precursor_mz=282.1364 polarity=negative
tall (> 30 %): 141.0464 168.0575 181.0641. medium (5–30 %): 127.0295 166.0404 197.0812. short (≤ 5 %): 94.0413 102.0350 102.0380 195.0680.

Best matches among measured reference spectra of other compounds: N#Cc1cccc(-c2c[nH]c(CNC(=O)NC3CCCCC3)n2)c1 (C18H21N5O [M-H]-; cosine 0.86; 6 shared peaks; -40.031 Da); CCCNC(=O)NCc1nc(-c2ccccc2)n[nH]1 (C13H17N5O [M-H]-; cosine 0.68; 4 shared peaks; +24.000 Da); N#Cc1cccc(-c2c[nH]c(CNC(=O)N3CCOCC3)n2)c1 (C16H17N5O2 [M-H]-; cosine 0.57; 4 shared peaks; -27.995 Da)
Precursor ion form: [M-H]-
Molecular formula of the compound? C15H17N5O
What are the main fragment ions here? 168.0575 C10H6N3-; 166.0404 C10H4N3-; 141.0464 C9H5N2-
Give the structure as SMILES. CC(C)NC(=O)NCc1nc(-c2cccc(C#N)c2)c[nH]1
Which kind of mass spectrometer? Bruker timsTOF Pro 2
Collision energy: 60 eV
Collision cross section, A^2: 170.1
